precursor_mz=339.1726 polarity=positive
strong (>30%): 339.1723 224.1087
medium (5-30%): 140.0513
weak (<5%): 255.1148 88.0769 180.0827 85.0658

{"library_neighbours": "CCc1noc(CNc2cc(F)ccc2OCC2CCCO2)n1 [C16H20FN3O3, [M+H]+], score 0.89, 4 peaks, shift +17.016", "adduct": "[M+H]+", "neutral_mass": "338.1642", "formula": "C17H23FN2O4", "fragments": "255.1148 C12H16FN2O3+; 224.1087 C12H15FNO2+; 140.0513 C7H7FNO+", "smiles": "c1(NCC(=O)N2CCOCC2)cc(F)ccc1OCC1CCCO1", "instrument": "Bruker timsTOF Pro 2", "collision_energy": "20 eV", "ccs": "181.4"}
